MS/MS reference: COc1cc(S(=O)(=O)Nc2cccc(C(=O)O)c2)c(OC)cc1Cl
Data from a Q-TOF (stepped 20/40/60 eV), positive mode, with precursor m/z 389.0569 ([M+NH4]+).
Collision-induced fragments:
77.039[10%]
92.050[35%]
108.057[9%]
111.000[4%]
120.045[100%]
124.054[2%]
125.986[4%]
137.048[7%]
141.011[4%]
143.027[4%]
159.023[2%]
171.024[4%]
172.028[2%]
187.019[3%]
234.983[5%]
CCS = 190.1
